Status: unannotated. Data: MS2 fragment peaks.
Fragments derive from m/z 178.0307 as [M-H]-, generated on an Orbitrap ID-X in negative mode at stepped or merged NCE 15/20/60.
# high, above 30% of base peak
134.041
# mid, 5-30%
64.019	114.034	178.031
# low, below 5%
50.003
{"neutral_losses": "CO2 (carbon dioxide) to 134.041", "formula": "C9H6FNO2", "smiles": "O=C(O)c1cc2cc(F)ccc2[nH]1", "name": "5-Fluoroindole-2-carboxylic acid"}
